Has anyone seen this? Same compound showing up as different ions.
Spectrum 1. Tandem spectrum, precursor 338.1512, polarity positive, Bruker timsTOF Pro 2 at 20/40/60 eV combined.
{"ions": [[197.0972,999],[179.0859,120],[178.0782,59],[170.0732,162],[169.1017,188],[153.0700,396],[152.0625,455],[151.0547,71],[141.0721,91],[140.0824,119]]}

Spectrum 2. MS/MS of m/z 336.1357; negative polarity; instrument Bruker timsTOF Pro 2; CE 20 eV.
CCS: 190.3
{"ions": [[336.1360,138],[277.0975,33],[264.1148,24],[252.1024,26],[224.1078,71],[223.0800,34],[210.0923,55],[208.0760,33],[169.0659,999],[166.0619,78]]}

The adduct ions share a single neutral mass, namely 337.1439 from 338.1512 as [M+H]+, 337.1430 from 336.1357 as [M-H]-.
Question: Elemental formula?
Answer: C19H19N3O3
Question: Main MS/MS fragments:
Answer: from the [M+H]+ precursor, 197.0972 C14H13O+; 179.0859 C14H11+; 169.1017 C13H13+; 153.0700 C12H9+; 152.0625 C12H8+
Question: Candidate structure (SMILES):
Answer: Cc1noc(CNC(=O)C(C)Oc2ccc(-c3ccccc3)cc2)n1
